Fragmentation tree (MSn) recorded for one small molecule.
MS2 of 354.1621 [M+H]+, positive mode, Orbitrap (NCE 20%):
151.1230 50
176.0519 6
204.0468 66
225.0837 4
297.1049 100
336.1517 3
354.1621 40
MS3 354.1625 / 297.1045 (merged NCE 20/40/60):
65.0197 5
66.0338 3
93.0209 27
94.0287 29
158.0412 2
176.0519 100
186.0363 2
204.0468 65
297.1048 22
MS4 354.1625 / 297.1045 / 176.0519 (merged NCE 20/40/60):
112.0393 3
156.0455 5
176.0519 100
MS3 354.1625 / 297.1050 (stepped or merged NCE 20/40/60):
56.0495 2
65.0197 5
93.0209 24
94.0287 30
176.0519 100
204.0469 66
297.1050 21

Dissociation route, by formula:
C17H22F2N3O3+, minus C3H7N gives C14H15F2N2O3+
C17H22F2N3O3+, minus C3H7N gives C14H15F2N2O3+
formula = C17H21F2N3O3
smiles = O=C(NC1CC1)C1CCCN(C(=O)c2cccc(OCC(F)F)n2)C1
